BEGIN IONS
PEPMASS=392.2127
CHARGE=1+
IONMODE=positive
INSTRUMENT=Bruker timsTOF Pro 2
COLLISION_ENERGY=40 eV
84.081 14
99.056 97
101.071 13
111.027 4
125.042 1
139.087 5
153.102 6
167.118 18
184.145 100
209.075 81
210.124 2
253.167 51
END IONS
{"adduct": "[M+H]+", "formula": "C19H29N5O2S", "smiles": "O=C(NCCN1CCc2sccc2C1)N1CCC(N2CCCNC2=O)CC1"}
